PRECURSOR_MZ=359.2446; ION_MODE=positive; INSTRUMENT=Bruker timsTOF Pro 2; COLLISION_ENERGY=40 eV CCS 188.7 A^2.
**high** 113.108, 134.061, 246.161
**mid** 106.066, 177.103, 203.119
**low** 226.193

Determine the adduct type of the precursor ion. [M+H]+. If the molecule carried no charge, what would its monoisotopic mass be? 358.2369. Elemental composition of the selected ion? C20H31N4O2+. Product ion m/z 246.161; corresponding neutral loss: C6H11NO. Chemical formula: C20H30N4O2. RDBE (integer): 8. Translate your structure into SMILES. Cc1ccc(CC(=O)N2CCN(C(C)C(=O)NC3CCCC3)CC2)cn1. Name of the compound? N-cyclopentyl-2-{4-[2-(6-methylpyridin-3-yl)acetyl]piperazin-1-yl}propanamide.
